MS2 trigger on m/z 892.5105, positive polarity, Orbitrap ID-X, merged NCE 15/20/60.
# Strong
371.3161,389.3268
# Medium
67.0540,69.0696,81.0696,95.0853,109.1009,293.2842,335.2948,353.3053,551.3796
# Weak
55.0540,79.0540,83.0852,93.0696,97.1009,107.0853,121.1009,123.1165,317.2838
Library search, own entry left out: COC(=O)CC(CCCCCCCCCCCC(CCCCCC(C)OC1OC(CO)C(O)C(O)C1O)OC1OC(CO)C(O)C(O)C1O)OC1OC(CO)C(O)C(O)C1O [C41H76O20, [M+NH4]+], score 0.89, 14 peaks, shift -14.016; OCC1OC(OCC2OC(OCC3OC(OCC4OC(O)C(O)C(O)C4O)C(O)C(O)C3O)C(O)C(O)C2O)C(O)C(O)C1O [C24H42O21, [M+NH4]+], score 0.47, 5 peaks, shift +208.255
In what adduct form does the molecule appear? [M+NH4]+
MONOISOTOPIC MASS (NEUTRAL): 874.4773
State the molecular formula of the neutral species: C40H74O20
Which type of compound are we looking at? Fatty acyl glycosides
Report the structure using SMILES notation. CC(CCCCCC(CCCCCCCCCCCC(CC(=O)O)OC1OC(CO)C(O)C(O)C1O)OC1OC(CO)C(O)C(O)C1O)OC1OC(CO)C(O)C(O)C1O
Annotated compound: 3,15,21-tris[[(2R,3R,4S,5S,6R)-3,4,5-trihydroxy-6-(hydroxymethyl)oxan-2-yl]oxy]docosanoic acid
